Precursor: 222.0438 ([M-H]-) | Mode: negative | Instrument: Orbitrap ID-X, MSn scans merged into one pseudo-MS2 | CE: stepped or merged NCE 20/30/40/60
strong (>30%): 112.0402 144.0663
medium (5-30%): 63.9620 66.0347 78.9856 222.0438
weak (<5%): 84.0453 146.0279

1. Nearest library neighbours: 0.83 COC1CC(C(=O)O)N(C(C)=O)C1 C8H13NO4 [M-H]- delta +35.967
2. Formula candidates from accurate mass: C9H10N3O2P (+0.1 ppm), C7H13NO5S (-1.6 ppm), C8H6FN5O2 (+2.3 ppm), C5H7F2N5O3 (-2.8 ppm), C8H14FNOS2 (+4.4 ppm); 6 CHNOPSFCl formulas within 5 ppm
3. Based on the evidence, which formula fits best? C7H13NO5S
4. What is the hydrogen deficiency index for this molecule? 2
5. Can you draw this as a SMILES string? COC1CC(C(=O)O)N(S(C)(=O)=O)C1
